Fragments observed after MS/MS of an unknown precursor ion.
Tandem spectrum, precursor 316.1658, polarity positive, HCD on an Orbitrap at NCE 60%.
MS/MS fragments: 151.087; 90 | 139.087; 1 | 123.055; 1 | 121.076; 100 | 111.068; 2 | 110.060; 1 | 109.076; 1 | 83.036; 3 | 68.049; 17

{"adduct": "[M+H]+", "formula": "C17H21N3O3", "smiles": "c1(OCC(=O)NCc2nn(C)c3c2COCC3)ccccc1C"}
